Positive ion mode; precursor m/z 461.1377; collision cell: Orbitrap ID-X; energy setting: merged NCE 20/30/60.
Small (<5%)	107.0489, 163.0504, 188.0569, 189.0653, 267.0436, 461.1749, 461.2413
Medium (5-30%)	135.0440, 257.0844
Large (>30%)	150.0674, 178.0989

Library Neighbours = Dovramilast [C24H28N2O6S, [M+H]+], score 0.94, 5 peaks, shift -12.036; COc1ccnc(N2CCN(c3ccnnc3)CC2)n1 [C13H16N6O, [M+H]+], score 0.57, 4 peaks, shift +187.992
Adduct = [M+H]+
Candidate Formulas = C22H24N2O7S (0.0 ppm), C14H22FN10O3PS (-3.1 ppm), C17H31Cl2F4O3P (-4.3 ppm); 171 CHNOPSFCl formulas within 5 ppm
Formula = C22H24N2O7S
Fragments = 257.0844 C12H17O4S+, 178.0989 C11H14O2+, 150.0674 C9H10O2+
Class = Organoheterocyclic compounds > Isoindoles and derivatives > Isoindolines
Smiles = CCOc1cc(C(CS(C)(=O)=O)N2C(=O)c3cccc(NC(C)=O)c3C2=O)ccc1OC
Name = Apremilast
